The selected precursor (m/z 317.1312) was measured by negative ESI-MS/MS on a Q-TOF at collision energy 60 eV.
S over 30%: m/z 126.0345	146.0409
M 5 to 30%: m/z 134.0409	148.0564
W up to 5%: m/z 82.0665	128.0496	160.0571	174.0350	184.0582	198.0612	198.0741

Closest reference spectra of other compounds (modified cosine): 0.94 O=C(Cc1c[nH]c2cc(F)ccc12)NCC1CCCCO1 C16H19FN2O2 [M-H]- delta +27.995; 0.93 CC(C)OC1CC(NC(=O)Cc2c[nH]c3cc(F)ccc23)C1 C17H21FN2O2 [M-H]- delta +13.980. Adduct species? [M-H]-. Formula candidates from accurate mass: C8H21F2N6O3P (+1.2 ppm), C17H19FN2O3 (+1.6 ppm), C14H23ClF4O (+3.5 ppm), C12H25F3N2S2 (-8.3 ppm); 45 CHNOPSFCl formulas within 10 ppm. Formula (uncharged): C17H19FN2O3. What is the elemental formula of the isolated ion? C17H18FN2O3-. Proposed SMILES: COC(=O)C(C)(NC(=O)Cc1c[nH]c2cc(F)ccc12)C1CC1.
